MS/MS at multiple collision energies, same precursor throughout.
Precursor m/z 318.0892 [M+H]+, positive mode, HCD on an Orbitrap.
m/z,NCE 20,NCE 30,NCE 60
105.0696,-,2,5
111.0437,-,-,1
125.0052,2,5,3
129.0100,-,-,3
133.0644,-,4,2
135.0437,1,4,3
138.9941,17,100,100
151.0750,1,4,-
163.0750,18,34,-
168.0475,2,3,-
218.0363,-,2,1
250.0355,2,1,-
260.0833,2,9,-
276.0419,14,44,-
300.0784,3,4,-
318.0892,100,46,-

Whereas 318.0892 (C17H17ClNO3+) is the most intense fragment under gentle conditions, 138.9941 (C7H4ClO+) prevails under harsh ones.
Annotate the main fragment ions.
276.0419 C14H11ClNO3+, 163.0750 C10H11O2+, 138.9941 C7H4ClO+
Candidate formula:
C17H16ClNO3
In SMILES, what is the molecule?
CCCc1cc2c(cc1NC(=O)c1ccccc1Cl)OCO2
